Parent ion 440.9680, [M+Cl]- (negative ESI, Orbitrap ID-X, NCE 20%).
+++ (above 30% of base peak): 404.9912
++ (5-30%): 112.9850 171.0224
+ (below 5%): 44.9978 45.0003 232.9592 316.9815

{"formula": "C17H15BrN2O3S", "fragments": "404.9912 C17H14BrN2O3S-", "neutral_losses": "ClH (hydrogen chloride) to 404.9912", "groups": "amide, sulfonamide, benzene ring, aryl bromide", "smiles": "NS(=O)(=O)c1cccc(NC(=O)C2C3Cc4c(Br)cccc4C32)c1"}
